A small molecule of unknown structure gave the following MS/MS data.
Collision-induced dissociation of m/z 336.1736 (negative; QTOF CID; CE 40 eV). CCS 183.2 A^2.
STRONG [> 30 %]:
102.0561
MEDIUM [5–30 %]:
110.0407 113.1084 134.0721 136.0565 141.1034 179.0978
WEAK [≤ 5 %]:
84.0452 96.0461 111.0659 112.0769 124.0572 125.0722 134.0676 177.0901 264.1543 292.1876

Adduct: [M-H]-
Neutral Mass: 337.1802
Precursor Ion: C17H23FN3O3-
Fragments: 141.1034 C7H13N2O-, 136.0565 C8H7FN-, 113.1084 C6H13N2-, 110.0407 C6H5FN-, 102.0561 C4H8NO2-
Formula: C17H24FN3O3
Rdbe: 7
Groups: carboxylic acid; amide; tertiary amine; aniline nitrogen; benzene ring; piperazine; aryl fluoride
Smiles: CC(C(=O)N(C)C(C)C(=O)O)N1CCN(c2ccc(F)cc2)CC1
